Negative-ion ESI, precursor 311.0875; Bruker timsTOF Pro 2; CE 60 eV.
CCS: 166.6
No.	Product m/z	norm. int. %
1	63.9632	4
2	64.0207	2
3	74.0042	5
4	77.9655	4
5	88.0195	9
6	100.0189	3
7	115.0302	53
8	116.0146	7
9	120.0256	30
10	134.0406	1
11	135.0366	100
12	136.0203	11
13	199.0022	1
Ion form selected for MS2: [M-H]-
Exact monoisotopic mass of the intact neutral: 312.0944
Interpret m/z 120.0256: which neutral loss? C7H13NO3S
Which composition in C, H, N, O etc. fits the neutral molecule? C14H17FN2O3S
Groups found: alcohol; nitrile; sulfonamide; benzene ring; aryl fluoride
Annotation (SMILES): CC1(CO)CCCC1NS(=O)(=O)c1cccc(F)c1C#N
